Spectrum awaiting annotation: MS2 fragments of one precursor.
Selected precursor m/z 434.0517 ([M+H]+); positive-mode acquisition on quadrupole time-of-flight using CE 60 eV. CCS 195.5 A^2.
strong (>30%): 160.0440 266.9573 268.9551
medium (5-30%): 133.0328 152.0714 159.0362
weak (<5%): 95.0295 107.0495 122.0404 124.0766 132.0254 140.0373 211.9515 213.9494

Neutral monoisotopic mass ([M+H]+): 434.0517 - 1.0073 = 433.0444 Da
Elemental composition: C19H17BrFN3O3, +1.6 ppm, RDBE 12.
What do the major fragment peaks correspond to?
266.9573 C10H5BrFN2O+, loss of C9H13NO2
160.0440 C9H5FN2+, loss of C10H13BrNO3
159.0362 C9H4FN2+, loss of C10H14BrNO3
140.0373 C9H4N2+, loss of C10H14BrFNO3
95.0295 C6H4F+, loss of C13H14BrN3O3
Fragment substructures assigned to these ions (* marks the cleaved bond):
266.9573 *C(=O)c1nn(-c2ccccc2F)cc1Br
160.0440 *c1cn(-c2ccccc2F)nc1*
159.0362 *c1cn(-c2ccccc2F)nc1*
95.0295 *c1ccccc1F
The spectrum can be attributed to 4-bromo-N-(4,5-dimethoxy-2-methylphenyl)-1-(2-fluorophenyl)-1H-pyrazole-3-carboxamide, C19H17BrFN3O3, COc1cc(C)c(NC(=O)c2nn(-c3ccccc3F)cc2Br)cc1OC.
